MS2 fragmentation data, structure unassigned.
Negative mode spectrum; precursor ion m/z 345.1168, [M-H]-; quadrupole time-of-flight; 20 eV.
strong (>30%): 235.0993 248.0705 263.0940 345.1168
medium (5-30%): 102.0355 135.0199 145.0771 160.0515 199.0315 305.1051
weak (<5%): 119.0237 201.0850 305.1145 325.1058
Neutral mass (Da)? 346.1241. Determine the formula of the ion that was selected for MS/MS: C17H15F2N4O2-. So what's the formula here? C17H16F2N4O2. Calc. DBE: 11. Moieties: nitrile; urea; benzene ring; pyridine. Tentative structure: CN(Cc1cccc(C#N)c1)C(=O)Nc1cccnc1OCC(F)F.
